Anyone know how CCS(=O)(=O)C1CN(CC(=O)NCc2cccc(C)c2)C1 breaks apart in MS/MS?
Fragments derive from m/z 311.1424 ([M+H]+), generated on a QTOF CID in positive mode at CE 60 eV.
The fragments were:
68.0503 (48, C4H6N+), 77.0061 (36, C2H5OS+), 77.0390 (393, C6H5+), 79.0546 (317, C6H7+), 103.0548 (275, C8H7+), 105.0703 (999, C8H9+)
